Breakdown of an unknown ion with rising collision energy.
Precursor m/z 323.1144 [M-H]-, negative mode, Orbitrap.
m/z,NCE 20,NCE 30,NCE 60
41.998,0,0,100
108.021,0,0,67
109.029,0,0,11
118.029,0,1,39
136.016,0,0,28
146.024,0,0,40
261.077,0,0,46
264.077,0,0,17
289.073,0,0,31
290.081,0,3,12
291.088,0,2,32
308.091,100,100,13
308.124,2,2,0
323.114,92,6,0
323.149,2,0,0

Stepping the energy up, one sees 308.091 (C16H12N4O3-) lose its lead to 41.998 (CNO-).
FRAGMENTS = 308.091 C16H12N4O3-, 291.088 C16H11N4O2-, 290.081 C16H10N4O2-, 289.073 C16H9N4O2-, 261.077 C15H9N4O-, 146.024 C8H4NO2-, 118.029 C7H4NO-, 109.029 C6H5O2-
FORMULA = C17H16N4O3
SMILES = COc1ccc(O)c(C(=O)NCc2ccc(-n3ccnc3)nc2)c1
